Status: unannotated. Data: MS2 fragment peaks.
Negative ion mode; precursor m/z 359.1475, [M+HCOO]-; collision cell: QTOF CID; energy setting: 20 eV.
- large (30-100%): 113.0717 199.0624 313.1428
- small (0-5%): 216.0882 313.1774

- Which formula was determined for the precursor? C16H19N6O4-
- Propose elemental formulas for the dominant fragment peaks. 313.1428 C15H17N6O2-; 216.0882 C10H10N5O-; 199.0624 C10H7N4O-; 113.0717 C5H9N2O-
- Formula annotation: C15H18N6O2
- Groups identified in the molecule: amide; urea; pyridine; pyrrolidine; pyrazole
- SMILES: C(=O)(NCc1ccnc(-n2cccn2)c1)N1CCC(C(N)=O)C1
